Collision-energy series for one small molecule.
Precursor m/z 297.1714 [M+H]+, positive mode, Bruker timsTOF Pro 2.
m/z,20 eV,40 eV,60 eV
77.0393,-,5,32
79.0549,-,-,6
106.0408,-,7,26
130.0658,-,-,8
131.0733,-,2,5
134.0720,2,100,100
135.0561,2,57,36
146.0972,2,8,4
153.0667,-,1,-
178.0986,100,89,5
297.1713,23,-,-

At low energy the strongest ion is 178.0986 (C9H12N3O+), but at high energy 134.0720 (C7H8N3+) outgrows it.
Question: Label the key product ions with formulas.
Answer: 178.0986 C9H12N3O+, 135.0561 C7H7N2O+, 134.0720 C7H8N3+, 106.0408 C5H4N3+, 77.0393 C6H5+
Question: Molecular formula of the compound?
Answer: C17H20N4O
Question: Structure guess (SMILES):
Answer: O=C(NCCN1CCc2ccccc21)c1cc(C2CC2)[nH]n1
